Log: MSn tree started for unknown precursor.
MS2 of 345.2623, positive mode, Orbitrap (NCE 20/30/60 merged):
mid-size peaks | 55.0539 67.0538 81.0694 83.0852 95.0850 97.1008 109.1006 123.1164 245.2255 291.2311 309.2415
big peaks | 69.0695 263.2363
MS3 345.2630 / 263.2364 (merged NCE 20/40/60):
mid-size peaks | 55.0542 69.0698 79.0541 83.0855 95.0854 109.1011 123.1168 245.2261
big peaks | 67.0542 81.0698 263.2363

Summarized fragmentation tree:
C19H37O5+, minus CH6O4 gives C18H31O+
1. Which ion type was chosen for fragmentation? [M+H]+
2. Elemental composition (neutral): C19H36O5
3. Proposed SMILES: C(CCCC(C)(C)C(=O)O)CC(O)CCCCCC(C)(C)C(=O)O
4. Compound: bempedoic acid
